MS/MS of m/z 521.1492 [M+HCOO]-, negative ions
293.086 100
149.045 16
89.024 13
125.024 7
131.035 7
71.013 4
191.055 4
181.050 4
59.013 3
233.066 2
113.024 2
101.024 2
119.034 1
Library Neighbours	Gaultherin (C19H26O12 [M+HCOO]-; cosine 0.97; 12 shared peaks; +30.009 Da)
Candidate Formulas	C18H26F6N4S2 (+1.4 ppm), C17H31ClF2N4O3S2 (+3.3 ppm), C11H29F4N8O2PS2 (-3.9 ppm), C20H28O13 (-4.2 ppm); 178 CHNOPSFCl formulas within 5 ppm
Formula	C20H28O13
Fragments	293.086 C11H17O9-; 149.045 C5H9O5-; 89.024 C3H5O3-
Diagnostic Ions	113.024 = hexuronic-acid or hexose ring fragment; 59.013 = acetate or sugar cross-ring ion
Class	Organic oxygen compounds > Organooxygen compounds > Carbohydrates and carbohydrate conjugates
Groups	ester, alcohol, methoxy, glycoside, benzene ring
Smiles	COC(=O)c1ccc(OC)cc1OC1OC(COC2OCC(O)C(O)C2O)C(O)C(O)C1O
Name	Primeverin
Instrument	Orbitrap ID-X
Collision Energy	15% (normalized)
